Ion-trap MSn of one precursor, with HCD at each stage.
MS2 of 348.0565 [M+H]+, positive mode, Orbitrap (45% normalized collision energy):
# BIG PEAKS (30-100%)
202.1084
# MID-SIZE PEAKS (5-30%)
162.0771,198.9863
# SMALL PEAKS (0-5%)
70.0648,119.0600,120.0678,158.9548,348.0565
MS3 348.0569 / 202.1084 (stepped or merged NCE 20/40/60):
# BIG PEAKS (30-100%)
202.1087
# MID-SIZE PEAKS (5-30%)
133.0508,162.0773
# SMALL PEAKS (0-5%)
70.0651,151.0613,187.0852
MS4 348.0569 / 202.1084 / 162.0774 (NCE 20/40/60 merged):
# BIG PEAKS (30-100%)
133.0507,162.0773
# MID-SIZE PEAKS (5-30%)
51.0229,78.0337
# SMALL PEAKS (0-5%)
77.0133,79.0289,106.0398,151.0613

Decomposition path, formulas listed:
C13H15BrN7+, minus C3H3BrN2 gives C10H12N5+, minus C3H4 gives C7H8N5+
Formula	C13H14BrN7
Smiles	Cn1ncc2c(N3CC(Cn4cc(Br)cn4)C3)ncnc21
